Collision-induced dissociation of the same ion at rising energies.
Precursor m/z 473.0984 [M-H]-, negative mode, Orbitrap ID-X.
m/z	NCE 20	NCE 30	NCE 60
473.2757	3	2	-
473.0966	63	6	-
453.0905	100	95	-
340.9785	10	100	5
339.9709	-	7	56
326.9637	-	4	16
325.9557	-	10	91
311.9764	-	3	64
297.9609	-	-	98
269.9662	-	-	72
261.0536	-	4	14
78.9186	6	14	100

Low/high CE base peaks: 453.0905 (C22H22BrN4O2-) / 78.9186 (Br-).
fragments	453.0905 C22H22BrN4O2-; 340.9785 C15H8BrN3O2-; 339.9709 C15H7BrN3O2-; 326.9637 C14H6BrN3O2-; 325.9557 C14H5BrN3O2-; 311.9764 C14H7BrN3O-; 78.9186 Br-
formula	C22H24BrFN4O2
smiles	COc1cc2c(Nc3ccc(Br)cc3F)ncnc2cc1OCC1CCN(C)CC1
name	Vandetanib
